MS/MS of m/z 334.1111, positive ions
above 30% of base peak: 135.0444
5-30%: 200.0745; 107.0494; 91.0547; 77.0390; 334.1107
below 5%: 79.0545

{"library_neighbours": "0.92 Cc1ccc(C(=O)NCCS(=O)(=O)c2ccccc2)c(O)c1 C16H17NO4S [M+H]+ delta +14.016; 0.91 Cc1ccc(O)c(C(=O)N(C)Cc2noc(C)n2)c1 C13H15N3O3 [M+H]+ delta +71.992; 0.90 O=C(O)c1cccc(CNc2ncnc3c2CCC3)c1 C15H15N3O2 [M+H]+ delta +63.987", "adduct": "[M+H]+", "formula": "C17H19NO4S", "precursor_ion": "C17H20NO4S+", "fragments": "200.0745 C9H14NO2S+; 135.0444 C8H7O2+; 107.0494 C7H7O+; 91.0547 C7H7+; 79.0545 C6H7+; 77.0390 C6H5+", "smiles": "Cc1ccc(O)c(C(=O)NCCS(=O)(=O)Cc2ccccc2)c1", "instrument": "Bruker timsTOF Pro 2", "collision_energy": "stepped 20/40/60 eV", "ccs": "178.3"}
